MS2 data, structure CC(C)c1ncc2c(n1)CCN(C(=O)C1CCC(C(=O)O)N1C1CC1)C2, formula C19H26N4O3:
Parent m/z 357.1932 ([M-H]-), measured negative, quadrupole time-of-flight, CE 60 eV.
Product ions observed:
[121.077,151] C7H9N2-
[143.062,128] C9H7N2-
[144.069,148] C6H10NO3-
[147.092,499] C9H11N2-
[149.108,411] C9H13N2-
[159.093,1000] C10H11N2-
[160.090,79] C9H10N3-
[172.051,90] C9H6N3O-
[173.059,71]
[174.103,231] C10H12N3-
[176.119,89] C10H14N3-
[188.083,467] C10H10N3O-
